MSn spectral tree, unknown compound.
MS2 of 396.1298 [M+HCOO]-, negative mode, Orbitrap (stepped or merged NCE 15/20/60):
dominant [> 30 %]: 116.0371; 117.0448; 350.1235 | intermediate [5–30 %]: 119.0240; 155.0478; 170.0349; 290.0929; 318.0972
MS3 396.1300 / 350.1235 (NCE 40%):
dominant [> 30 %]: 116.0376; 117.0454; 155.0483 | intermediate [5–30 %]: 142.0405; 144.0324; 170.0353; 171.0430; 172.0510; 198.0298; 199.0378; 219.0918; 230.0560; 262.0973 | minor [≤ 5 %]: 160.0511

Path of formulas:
C19H18N5O5-, minus CH2O2 gives C18H16N5O3-
FORMULA: C18H17N5O3
SMILES: COC(=O)C(Cc1ccccc1)NC(=O)c1cccc(-n2cnnn2)c1
